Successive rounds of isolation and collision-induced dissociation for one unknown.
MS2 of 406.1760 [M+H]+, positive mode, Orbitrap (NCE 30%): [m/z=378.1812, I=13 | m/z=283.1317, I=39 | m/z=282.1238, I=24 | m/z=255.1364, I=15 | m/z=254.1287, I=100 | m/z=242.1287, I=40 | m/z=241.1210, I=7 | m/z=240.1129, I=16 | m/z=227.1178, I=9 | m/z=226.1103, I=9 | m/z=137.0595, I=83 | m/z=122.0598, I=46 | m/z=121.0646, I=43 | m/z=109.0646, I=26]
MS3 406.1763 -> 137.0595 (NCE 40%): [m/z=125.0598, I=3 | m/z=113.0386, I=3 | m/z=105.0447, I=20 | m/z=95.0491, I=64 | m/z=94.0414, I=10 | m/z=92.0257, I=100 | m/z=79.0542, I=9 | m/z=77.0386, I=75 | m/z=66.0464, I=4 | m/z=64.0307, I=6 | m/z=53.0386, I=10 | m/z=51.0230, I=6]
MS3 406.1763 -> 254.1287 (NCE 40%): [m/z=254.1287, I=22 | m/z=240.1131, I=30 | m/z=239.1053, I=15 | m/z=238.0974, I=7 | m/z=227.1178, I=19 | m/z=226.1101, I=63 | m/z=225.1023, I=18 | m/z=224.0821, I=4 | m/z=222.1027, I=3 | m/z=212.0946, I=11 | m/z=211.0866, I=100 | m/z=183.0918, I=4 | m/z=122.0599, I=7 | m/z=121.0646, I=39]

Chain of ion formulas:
C23H24N3O4+ -(C15H15N3O2)-> C8H9O2+
C23H24N3O4+ -(C8H8O3)-> C15H16N3O+
FORMULA	C23H23N3O4
SMILES	COc1ccc(OCC(=O)Nc2c(C#N)c(C)c(C)n2-c2ccc(OC)cc2)cc1
